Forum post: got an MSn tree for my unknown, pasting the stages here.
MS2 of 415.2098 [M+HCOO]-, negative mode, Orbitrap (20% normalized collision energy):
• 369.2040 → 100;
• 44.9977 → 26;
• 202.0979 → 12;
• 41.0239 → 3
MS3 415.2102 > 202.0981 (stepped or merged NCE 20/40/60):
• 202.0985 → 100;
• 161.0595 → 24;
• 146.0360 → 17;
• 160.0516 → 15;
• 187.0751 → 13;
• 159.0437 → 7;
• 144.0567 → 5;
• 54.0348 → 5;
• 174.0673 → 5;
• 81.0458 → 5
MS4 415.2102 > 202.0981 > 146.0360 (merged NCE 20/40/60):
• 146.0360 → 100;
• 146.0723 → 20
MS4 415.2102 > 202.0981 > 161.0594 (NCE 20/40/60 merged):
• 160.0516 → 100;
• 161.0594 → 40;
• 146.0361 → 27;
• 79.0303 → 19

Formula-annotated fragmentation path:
C20H27N6O4- -(C9H15N3O3)-> C11H12N3O- -(C4H8)-> C7H4N3O-
C20H27N6O4- -(C9H15N3O3)-> C11H12N3O- -(C3H5)-> C8H7N3O-
Q: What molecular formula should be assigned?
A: C19H26N6O2
Q: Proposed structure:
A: Cc1nn(C)c(C)c1CC(=O)NC1CC(=O)N(C2CC2)C1c1ccnn1C
